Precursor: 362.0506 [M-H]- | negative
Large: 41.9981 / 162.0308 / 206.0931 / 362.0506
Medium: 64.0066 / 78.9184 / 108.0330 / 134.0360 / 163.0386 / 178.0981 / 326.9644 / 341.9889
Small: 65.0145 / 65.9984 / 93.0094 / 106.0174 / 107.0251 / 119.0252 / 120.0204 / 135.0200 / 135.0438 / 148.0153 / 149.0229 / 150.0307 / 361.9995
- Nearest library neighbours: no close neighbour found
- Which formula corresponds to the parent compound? C16H18BrN3O2
- Fingerprint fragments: 78.9184 = bromide; 41.9981 = cyanate
- Annotated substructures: lactam; urea; benzene ring; aryl bromide
- Proposed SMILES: CC(C)CN1CC2=C(C1=O)C(c1ccc(Br)cc1)NC(=O)N2
- Which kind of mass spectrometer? Orbitrap ID-X, MSn scans merged into one pseudo-MS2
- Energy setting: NCE 20/40/45/60 merged
